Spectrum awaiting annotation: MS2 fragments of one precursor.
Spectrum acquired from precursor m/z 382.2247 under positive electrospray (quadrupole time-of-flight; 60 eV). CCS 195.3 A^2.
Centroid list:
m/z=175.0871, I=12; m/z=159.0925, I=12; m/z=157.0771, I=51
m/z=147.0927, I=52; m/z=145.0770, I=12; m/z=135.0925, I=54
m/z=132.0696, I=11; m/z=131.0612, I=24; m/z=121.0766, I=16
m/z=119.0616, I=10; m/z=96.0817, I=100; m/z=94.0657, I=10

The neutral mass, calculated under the [M+H]+ assumption, is 382.2247 - 1.0073 = 381.2174 Da.
Q: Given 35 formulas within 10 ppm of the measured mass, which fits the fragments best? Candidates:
C21H27N5O2 +2.5 ppm, 100%
C16H28ClN9 +4.7 ppm, 100%
C16H25F2N9 -7.0 ppm, 100%
Both C21H27N5O2 and C16H28ClN9 account for the product ions equally. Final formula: C21H27N5O2 (+2.5 ppm, RDBE 11).
Here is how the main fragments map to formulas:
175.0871 C10H11N2O+, loss of C11H17N3O
159.0925 C10H11N2+, loss of C11H17N3O2
157.0771 C10H9N2+, loss of C11H19N3O2
147.0927 C9H11N2+, loss of C12H17N3O2
145.0770 C9H9N2+, loss of C12H19N3O2
135.0925 C8H11N2+, loss of C13H17N3O2
131.0612 C8H7N2+, loss of C13H21N3O2
121.0766 C7H9N2+, loss of C14H19N3O2
96.0817 C6H10N+, loss of C15H18N4O2
Possible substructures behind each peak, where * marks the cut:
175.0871 *N1c2ccccc2NC(=O)CC1C
96.0817 *CN1CCC(*)CC1
In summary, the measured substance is Cc1cnn(C2CCN(CC(=O)N3c4ccccc4NC(=O)CC3C)CC2)c1, of composition C21H27N5O2.
